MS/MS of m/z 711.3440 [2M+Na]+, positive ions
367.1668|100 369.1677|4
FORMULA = C16H28N2O4S
PRECURSOR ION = C32H56N4NaO8S2+
RDBE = 4
INSTRUMENT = Bruker timsTOF Pro 2
COLLISION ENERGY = 20 eV
CCS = 253.2
